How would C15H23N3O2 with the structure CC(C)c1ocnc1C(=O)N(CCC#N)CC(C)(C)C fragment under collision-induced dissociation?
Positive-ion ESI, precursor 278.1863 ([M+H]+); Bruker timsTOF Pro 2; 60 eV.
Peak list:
strong (>30%): 82.0657 [C5H8N+] 96.0089 [C4H2NO2+] 110.0605 [C6H8NO+] 138.0556 [C7H8NO2+]
medium (5-30%): 67.0420 [C4H5N+] 68.0135 [C3H2NO+] 71.0497
